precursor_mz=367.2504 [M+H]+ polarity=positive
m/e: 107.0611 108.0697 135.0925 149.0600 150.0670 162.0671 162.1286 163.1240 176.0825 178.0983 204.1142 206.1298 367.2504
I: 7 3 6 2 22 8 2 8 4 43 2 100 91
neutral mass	366.2420
candidate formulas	C14H32ClFN8 (+2.4 ppm), C22H30N4O (+3.2 ppm), C12H28F2N10O (+4.3 ppm), C15H27FN10 (+7.4 ppm), C15H35N4O4P (+9.6 ppm); 27 CHNOPSFCl formulas within 10 ppm
formula	C22H30N4O
fragments	206.1298 C11H16N3O+, 178.0983 C9H12N3O+, 150.0670 C7H8N3O+
groups	urea; benzene ring; pyridine; pyrrolidine
smiles	CCN(CC)c1ccc(CNC(=O)N2CCCC2Cc2ccccc2)cn1
instrument	Bruker timsTOF Pro 2
collision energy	20/40/60 eV combined
ccs	190.5
